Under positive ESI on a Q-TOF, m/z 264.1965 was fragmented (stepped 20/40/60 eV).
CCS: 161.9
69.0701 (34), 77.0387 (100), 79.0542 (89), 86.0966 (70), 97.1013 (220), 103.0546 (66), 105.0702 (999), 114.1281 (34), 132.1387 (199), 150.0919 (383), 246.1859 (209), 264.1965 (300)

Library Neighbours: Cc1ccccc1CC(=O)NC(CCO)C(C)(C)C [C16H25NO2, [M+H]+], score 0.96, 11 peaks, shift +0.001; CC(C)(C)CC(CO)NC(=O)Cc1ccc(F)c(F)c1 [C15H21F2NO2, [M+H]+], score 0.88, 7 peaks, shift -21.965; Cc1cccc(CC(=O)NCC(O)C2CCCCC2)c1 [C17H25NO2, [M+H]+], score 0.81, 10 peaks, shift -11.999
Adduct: [M+H]+
Formula: C16H25NO2
Smiles: Cc1ccc(CC(=O)NC(CCO)C(C)(C)C)cc1
